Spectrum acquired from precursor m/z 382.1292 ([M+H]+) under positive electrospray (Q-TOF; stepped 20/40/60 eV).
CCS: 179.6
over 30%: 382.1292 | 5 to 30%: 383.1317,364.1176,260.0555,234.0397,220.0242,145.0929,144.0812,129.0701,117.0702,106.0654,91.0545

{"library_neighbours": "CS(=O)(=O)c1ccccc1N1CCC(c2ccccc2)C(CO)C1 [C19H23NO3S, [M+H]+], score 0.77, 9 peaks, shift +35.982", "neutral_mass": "381.1210", "formula": "C19H21F2NO3S", "precursor_ion": "C19H22F2NO3S+", "fragments": "260.0555 C11H12F2NO2S+; 234.0397 C9H10F2NO2S+; 144.0812 C10H10N+; 106.0654 C7H8N+; 91.0545 C7H7+", "smiles": "O=S(=O)(c1ccccc1N1CCC(c2ccccc2)C(CO)C1)C(F)F"}
